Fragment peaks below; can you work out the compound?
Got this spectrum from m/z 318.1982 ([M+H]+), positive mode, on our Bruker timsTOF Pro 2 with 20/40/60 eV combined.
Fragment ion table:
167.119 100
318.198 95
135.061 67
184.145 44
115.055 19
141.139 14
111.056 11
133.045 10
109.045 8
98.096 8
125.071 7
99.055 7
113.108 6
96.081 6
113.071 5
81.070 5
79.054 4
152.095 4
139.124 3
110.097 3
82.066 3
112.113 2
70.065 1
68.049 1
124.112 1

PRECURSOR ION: C18H25FN3O+
FRAGMENTS: 184.145 C9H18N3O+, 167.119 C9H15N2O+, 135.061 C9H8F+
FORMULA: C18H24FN3O
RDBE: 8
SMILES: CN1C2CCC1CN(C(=O)NC1CCc3c(F)cccc31)CC2
NAME: N-(4-fluoro-2,3-dihydro-1H-inden-1-yl)-9-methyl-3,9-diazabicyclo[4.2.1]nonane-3-carboxamide
